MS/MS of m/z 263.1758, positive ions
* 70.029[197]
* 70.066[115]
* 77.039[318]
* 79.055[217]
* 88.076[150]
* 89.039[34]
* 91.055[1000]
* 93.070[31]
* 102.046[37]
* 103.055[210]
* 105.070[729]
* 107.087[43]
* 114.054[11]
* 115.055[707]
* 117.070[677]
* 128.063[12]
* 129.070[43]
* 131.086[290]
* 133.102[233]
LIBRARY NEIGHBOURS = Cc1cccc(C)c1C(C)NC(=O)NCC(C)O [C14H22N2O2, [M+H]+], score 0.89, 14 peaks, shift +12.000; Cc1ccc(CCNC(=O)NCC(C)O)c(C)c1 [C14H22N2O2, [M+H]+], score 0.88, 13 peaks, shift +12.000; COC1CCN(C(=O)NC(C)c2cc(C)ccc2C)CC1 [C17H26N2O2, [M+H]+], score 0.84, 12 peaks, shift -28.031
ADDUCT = [M+H]+
FORMULA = C15H22N2O2
FRAGMENTS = 117.070 C9H9+, 115.055 C9H7+, 105.070 C8H9+, 91.055 C7H7+, 77.039 C6H5+
RDBE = 6
SMILES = Cc1ccc(CCNC(=O)N2CCOCC2)c(C)c1
INSTRUMENT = Bruker timsTOF Pro 2
COLLISION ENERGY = 60 eV
CCS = 159.9
